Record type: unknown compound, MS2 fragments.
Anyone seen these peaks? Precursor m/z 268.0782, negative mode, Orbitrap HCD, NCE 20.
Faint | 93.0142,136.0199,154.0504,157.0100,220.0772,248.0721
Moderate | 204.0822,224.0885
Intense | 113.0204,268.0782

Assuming [M-H]-, subtracting the adduct gives 268.0782 + 1.0073 = 269.0855 Da for the neutral.
At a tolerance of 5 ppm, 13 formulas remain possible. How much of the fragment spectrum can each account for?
C8H14ClF2N5O -0.1 ppm, 89%
C7H14F2N5O2P +0.6 ppm, 91%
C11H15F4NS -2.4 ppm, 70%
C6H10F3N7O2 +2.5 ppm, 94%
C13H13F2NO3 -3.2 ppm, 100%
C13H13F2NO3 (-3.2 ppm, RDBE 7) gives the best fit to the product ions.
Going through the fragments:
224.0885 C12H12F2NO-, loss of carbon dioxide (CO2)
204.0822 C12H11FNO-, loss of CHFO2
136.0199 C7H3FNO-, loss of C6H9FO2
113.0204 C6H3F2-, loss of C7H9NO3
Give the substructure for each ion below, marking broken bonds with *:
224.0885 *C1(NC(=O)c2cc(F)ccc2F)CCCC1
113.0204 *c1cc(F)ccc1F
Structure: O=C(NC1(C(=O)O)CCCC1)c1cc(F)ccc1F (C13H13F2NO3).
